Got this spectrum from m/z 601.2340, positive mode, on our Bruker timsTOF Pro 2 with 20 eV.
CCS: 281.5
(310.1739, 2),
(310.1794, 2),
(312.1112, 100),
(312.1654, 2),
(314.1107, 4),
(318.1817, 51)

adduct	[2M+Na]+
formula	C15H16FN3O2
